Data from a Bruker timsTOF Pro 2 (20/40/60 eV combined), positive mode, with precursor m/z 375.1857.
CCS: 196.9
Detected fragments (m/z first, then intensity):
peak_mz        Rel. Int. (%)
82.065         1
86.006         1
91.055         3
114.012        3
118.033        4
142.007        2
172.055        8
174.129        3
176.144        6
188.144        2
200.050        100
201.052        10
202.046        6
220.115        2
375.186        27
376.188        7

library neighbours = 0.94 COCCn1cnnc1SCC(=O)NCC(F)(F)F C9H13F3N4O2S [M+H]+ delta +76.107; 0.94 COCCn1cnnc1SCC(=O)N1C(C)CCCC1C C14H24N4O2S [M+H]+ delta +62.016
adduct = [M+H]+
candidate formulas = C19H26N4O2S (+2.1 ppm), C13H28F2N4O4S (-4.0 ppm), C14H26F4N4OS (+5.6 ppm), C12H29ClFN6O2P (+5.9 ppm); 78 CHNOPSFCl formulas within 10 ppm
formula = C19H26N4O2S
fragments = 176.144 C12H18N+; 174.129 C12H16N+; 172.055 C6H10N3OS+; 118.033 C4H8NOS+
diagnostic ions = 91.055 = benzyl/tropylium
smiles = COCCn1cnnc1SCC(=O)N1CCC(Cc2ccccc2)CC1
